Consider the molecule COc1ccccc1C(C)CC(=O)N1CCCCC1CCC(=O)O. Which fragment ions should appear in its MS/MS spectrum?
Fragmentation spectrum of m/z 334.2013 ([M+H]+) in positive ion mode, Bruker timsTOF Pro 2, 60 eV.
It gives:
mz,intensity,formula
77.039,269,C6H5+
79.054,399,C6H7+
91.054,86,C7H7+
103.054,335,C8H7+
105.070,999,C8H9+
120.057,126,C8H8O+
135.081,575,C9H11O+
140.107,786,C8H14NO+
CCS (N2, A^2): 176.0
